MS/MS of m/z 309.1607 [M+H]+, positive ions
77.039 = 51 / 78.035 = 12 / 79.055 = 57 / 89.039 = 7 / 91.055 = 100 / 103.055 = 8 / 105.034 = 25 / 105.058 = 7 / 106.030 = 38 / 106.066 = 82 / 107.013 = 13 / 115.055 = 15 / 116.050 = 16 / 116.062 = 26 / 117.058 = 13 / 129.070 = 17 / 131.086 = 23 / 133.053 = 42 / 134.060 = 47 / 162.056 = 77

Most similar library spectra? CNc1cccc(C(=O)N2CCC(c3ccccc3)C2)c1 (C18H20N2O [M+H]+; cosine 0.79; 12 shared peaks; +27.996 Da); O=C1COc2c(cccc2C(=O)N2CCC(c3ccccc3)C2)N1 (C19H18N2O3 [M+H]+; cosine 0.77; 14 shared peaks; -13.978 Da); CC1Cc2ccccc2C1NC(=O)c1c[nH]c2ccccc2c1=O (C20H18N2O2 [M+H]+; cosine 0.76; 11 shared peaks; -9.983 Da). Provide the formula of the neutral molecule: C19H20N2O2. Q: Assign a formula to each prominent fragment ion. 162.056 C9H8NO2+; 106.066 C7H8N+; 91.055 C7H7+; 79.055 C6H7+; 77.039 C6H5+. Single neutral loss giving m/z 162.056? C10H13N. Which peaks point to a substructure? 105.034 = benzoyl; 91.055 = benzyl/tropylium; 77.039 = phenyl. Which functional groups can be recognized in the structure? amide, aniline nitrogen, benzene ring, pyrrolidine. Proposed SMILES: O=C(c1cccc2c1OCCN2)N1CCC(c2ccccc2)C1. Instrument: Bruker timsTOF Pro 2. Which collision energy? 60 eV. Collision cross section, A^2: 175.1.
